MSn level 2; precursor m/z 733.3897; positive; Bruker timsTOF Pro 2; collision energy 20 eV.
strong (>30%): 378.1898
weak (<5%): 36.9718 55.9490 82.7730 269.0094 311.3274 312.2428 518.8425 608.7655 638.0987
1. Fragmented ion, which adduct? [2M+Na]+
2. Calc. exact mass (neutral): 355.2008
3. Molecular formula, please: C19H25N5O2
4. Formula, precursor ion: C38H50N10NaO4+
5. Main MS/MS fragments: 378.1898 C19H25N5NaO2+
6. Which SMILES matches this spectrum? COCc1n[nH]c(C2CN(C(=O)c3[nH]ccc3C3CC3)CC2C2CC2)n1
